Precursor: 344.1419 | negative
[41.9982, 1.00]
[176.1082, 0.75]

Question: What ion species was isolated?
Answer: [M-H]-
Question: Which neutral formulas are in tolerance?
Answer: C20H24ClNO2 (-1.1 ppm), C12H21FN7O2P (+3.9 ppm), C16H25FNO4P (-3.9 ppm), C13H29ClFN3S2 (+4.7 ppm); 28 CHNOPSFCl formulas within 5 ppm
Question: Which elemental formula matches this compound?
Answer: C20H24ClNO2
Question: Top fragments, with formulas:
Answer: 176.1082 C11H14NO-, 41.9982 CNO-
Question: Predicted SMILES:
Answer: CC(C)(C)c1ccc(C(=O)NCCC(O)c2cccc(Cl)c2)cc1
Question: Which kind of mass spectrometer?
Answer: Orbitrap ID-X
Question: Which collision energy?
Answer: NCE 60%
